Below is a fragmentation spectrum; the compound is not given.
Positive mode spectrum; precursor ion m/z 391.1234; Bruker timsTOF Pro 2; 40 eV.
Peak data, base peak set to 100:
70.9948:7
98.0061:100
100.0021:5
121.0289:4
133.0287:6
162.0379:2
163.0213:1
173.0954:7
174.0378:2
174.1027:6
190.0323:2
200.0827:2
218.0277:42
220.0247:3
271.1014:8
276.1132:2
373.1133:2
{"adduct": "[M+H]+", "formula": "C21H18N4O2S", "smiles": "Cc1cn(-c2ccccc2)nc1NC(=O)c1ccccc1OCc1cscn1"}
